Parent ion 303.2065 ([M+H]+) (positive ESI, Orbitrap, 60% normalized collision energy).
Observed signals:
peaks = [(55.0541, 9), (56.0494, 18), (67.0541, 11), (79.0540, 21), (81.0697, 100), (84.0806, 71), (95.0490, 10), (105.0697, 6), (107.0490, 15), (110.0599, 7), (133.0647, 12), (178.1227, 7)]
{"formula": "C18H26N2O2", "smiles": "NC1CCC(C(=O)N2CCC(Oc3ccccc3)CC2)CC1"}
